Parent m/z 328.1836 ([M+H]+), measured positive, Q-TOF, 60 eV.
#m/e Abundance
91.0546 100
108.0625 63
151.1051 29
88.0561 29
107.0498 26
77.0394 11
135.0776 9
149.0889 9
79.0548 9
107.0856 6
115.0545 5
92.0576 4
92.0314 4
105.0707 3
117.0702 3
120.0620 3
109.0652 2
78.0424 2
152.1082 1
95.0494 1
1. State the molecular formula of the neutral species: C16H23F2N3O2
2. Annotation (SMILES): C(C(F)F)N1CCN(C(=O)NCc2ccccc2OCC)CC1
